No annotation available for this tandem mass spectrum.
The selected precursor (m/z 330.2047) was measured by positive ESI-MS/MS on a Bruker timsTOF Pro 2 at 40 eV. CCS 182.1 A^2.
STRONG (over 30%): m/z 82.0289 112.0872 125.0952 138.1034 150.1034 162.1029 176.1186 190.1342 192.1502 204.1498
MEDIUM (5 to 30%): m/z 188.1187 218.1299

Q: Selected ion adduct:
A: [M+H]+
Q: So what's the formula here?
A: C16H23N7O
Q: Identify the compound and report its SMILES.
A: CC(C)c1n[nH]c(C2CN(C(=O)c3cnnn3C)CC2C2CC2)n1
